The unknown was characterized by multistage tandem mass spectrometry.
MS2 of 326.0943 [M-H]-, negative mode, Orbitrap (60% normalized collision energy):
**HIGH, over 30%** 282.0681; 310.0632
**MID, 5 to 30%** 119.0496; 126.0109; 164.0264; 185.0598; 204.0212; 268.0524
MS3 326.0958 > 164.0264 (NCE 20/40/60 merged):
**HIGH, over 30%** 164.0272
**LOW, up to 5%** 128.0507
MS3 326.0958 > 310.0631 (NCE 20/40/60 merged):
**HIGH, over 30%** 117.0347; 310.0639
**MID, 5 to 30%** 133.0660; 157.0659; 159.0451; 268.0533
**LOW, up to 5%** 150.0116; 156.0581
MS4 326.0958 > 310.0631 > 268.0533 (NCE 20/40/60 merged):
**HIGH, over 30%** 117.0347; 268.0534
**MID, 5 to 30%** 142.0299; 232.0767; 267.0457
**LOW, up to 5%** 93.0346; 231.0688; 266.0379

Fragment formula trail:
C19H17ClNO2- -(C10H10O2)-> C9H7ClN-
C19H17ClNO2- -(CH4)-> C18H13ClNO2- -(C2H2O)-> C16H11ClNO-
- State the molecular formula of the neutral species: C19H18ClNO2
- Identify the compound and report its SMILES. c1cc(OC)ccc1C1CC(=O)C=C(Nc2ccc(Cl)cc2)C1
